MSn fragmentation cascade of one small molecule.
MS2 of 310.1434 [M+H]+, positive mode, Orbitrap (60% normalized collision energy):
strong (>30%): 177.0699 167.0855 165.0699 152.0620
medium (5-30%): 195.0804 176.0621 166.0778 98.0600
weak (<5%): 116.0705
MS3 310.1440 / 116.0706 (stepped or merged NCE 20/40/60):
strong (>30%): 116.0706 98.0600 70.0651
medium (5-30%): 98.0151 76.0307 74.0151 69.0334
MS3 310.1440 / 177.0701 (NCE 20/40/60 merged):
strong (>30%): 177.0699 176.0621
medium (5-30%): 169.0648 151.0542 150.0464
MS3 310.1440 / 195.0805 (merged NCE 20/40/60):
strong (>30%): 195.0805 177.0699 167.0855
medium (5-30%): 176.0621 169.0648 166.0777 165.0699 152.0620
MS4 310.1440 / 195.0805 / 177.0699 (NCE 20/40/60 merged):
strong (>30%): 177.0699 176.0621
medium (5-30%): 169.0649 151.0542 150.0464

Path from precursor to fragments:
C19H20NO3+, minus C14H10O gives C5H10NO2+
C19H20NO3+, minus C5H11NO3 gives C14H9+
C19H20NO3+, minus C5H9NO2 gives C14H11O+, minus H2O gives C14H9+
1. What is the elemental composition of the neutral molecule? C19H19NO3
2. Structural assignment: O=C(O)C1CCN(C(=O)C2CC2c2ccc3ccccc3c2)C1
